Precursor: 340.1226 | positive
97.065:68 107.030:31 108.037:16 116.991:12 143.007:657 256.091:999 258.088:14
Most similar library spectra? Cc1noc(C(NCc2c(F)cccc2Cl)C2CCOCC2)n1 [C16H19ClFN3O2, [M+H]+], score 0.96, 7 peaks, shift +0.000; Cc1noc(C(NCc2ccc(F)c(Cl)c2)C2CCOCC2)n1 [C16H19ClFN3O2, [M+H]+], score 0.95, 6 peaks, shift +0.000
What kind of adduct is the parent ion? [M+H]+
Formulas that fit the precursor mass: C9H18F5N5OS (+0.3 ppm), C16H19ClFN3O2 (+1.0 ppm), C13H23ClFN3O2S (-8.9 ppm); 61 CHNOPSFCl formulas within 10 ppm
Q: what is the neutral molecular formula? C16H19ClFN3O2
Precursor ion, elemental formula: C16H20ClFN3O2+
Q: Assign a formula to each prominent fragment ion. 256.091 C13H16ClFNO+; 143.007 C7H5ClF+; 107.030 C7H4F+; 97.065 C6H9O+
Rings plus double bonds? 8
Predicted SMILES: Cc1noc(C(NCc2cccc(Cl)c2F)C2CCOCC2)n1
Instrument: Bruker timsTOF Pro 2
CE: stepped 20/40/60 eV
CCS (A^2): 173.3
